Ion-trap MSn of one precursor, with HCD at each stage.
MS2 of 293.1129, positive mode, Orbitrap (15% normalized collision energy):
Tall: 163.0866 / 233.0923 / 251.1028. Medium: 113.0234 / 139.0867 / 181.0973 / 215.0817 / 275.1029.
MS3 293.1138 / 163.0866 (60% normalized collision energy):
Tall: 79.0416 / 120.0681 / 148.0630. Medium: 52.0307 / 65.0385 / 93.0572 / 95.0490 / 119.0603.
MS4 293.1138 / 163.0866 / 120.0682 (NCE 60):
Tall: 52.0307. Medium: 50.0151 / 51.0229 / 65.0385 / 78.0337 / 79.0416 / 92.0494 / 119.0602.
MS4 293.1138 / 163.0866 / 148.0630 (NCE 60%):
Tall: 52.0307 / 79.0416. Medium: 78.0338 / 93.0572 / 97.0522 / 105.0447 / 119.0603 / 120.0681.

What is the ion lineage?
C14H17N2O5+, minus C5H6O4 gives C9H11N2O+, minus C2H3O gives C7H8N2+
C14H17N2O5+, minus C5H6O4 gives C9H11N2O+, minus CH3 gives C8H8N2O+
adduct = [M+H]+
formula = C14H16N2O5
smiles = COc1ccc(NC(C)=O)c(NC(=O)C2CC2C(=O)O)c1
